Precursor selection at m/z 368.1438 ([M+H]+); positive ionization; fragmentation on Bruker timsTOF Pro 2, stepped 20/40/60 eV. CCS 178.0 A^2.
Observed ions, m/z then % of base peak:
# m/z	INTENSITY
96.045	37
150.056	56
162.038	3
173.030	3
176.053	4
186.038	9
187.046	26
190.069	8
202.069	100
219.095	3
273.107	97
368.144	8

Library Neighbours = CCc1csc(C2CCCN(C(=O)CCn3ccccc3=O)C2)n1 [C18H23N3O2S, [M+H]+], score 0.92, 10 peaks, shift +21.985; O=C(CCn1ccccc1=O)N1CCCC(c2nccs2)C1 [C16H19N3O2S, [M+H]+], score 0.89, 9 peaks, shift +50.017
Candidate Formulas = C20H21N3O2S (+2.9 ppm), C17H25N3O2S2 (-6.3 ppm), C13H22FN3O8 (-7.0 ppm), C21H22NO3P (+7.6 ppm); 84 CHNOPSFCl formulas within 10 ppm
Formula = C20H21N3O2S
Groups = amide; benzene ring; pyridine; piperidine; thiazole
Smiles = O=C(CCn1ccccc1=O)N1CCCC(c2nc3ccccc3s2)C1
